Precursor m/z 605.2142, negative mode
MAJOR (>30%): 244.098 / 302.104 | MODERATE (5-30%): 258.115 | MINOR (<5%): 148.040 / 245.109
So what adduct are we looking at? [2M-H]-. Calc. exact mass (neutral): 303.1107. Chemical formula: C16H17NO5. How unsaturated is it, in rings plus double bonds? 9. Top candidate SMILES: Cc1cc(C(=O)NCc2cccc(OCC(=O)O)c2)c(C)o1. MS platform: Bruker timsTOF Pro 2. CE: 40 eV. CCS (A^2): 234.3.
